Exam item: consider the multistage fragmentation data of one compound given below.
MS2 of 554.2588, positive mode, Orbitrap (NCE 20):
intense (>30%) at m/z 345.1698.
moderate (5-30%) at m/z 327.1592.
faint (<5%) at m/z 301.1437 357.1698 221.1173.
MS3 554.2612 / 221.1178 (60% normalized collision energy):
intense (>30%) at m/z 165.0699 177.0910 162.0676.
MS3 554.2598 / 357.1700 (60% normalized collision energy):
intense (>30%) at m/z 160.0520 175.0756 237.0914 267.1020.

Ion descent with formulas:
C27H40NO11+, minus C14H23NO8 gives C13H17O3+
C27H40NO11+, minus C6H15NO6 gives C21H25O5+
- Which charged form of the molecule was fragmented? [M+NH4]+
- Candidate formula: C27H36O11
- What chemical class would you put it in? Phenylpropanoids and polyketides / 2-arylbenzofuran flavonoids
- Identify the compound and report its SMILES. COc1ccc(C2Oc3c(OC)cc(CCCO)cc3C2COC2OC(CO)C(O)C(O)C2O)cc1OC
- Which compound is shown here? [2-(3,4-Dimethoxyphenyl)-5-(3-hydroxypropyl)-7-methoxy-2,3-dihydro-1-benzofuran-3-yl]methyl hexopyranoside
